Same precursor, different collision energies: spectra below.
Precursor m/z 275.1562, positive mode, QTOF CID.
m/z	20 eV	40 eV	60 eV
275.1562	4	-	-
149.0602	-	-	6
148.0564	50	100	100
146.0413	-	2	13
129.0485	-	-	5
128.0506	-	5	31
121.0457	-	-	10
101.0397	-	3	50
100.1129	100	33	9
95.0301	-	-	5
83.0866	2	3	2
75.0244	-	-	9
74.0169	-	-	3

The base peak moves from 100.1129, C6H14N+, at the lowest energy to 148.0564, C9H7FN+, at the highest.
- Adduct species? [M+H]+
- Dominant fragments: 148.0564 C9H7FN+; 146.0413 C9H5FN+; 100.1129 C6H14N+
- Empirical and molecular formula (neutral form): C16H19FN2O
- Which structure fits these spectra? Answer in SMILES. CC(C)C1(NC(=O)Cc2c[nH]c3cc(F)ccc23)CC1
